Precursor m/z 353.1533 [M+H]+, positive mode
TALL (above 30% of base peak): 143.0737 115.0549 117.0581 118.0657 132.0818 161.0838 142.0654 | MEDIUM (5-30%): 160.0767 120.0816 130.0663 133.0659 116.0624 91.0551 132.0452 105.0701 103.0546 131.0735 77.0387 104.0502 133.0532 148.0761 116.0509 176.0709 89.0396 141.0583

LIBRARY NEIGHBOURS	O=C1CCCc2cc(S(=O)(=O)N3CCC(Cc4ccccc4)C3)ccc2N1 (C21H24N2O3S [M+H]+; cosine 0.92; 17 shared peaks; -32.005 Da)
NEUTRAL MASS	352.1457
FORMULA	C17H24N2O4S
GROUPS	lactam, sulfonamide, benzene ring
SMILES	c12cc(S(=O)(=O)NCC3CC(C)(C)CO3)ccc1NC(=O)CCC2
INSTRUMENT	Bruker timsTOF Pro 2
COLLISION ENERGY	60 eV
CCS	195.9
